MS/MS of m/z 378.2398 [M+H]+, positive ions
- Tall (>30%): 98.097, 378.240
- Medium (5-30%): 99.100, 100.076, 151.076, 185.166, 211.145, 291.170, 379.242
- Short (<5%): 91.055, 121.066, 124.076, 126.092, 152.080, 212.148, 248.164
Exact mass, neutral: 377.2315. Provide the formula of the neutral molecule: C20H31N3O4. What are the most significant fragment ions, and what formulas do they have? 151.076 C9H11O2+, 100.076 C5H10NO+, 98.097 C6H12N+. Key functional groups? methoxy; tertiary amine; urea; benzene ring; piperidine; morpholine. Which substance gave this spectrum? N-[(3,5-dimethoxyphenyl)methyl]-4-[(morpholin-4-yl)methyl]piperidine-1-carboxamide. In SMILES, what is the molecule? O(C)c1cc(CNC(=O)N2CCC(CN3CCOCC3)CC2)cc(OC)c1. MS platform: Bruker timsTOF Pro 2. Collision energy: 20/40/60 eV combined. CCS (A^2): 183.9.
